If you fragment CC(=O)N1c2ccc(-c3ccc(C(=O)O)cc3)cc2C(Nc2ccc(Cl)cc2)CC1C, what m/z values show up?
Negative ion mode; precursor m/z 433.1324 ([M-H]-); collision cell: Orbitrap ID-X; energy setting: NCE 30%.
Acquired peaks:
126.011 24 C6H5ClN-
220.113 3 C16H14N-
347.131 24 C22H20ClN2-
389.141 100 C24H22ClN2O-
433.131 26 C25H22ClN2O3-
